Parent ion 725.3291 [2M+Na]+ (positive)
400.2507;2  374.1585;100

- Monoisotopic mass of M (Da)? 351.1695
- Molecular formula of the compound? C19H21N5O2
- Peak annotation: 374.1585 C19H21N5NaO2+
- Which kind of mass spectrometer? Bruker timsTOF Pro 2
- Which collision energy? 40 eV
- Collision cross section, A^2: 270.7
